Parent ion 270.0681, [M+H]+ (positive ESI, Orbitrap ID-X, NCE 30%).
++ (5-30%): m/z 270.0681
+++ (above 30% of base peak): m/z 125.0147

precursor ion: C16H13ClNO+
formula: C16H12ClNO
rdbe: 11
class: Organoheterocyclic compounds > Indoles and derivatives > N-alkylindoles
name: Oncrasin-1
smiles: O=Cc1cn(Cc2ccc(Cl)cc2)c2ccccc12
